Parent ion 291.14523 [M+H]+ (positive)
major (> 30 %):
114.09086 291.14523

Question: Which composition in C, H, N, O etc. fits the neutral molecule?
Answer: C14H18N4O3
Question: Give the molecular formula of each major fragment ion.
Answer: 114.09086 C6H12NO+
Question: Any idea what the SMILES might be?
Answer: N1(CC(=O)Nc2ccc3[nH]c(=O)[nH]c3c2)CCCC1CO
Question: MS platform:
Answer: Orbitrap ID-X
Question: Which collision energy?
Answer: NCE 20%
